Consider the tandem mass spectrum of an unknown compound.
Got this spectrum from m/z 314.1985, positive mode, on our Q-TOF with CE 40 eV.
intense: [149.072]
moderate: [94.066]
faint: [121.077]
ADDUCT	[M+H]+
FORMULA	C17H23N5O
SMILES	CN(C)c1ccc(C(=O)N2CCCC(c3nccn3C)C2)cn1
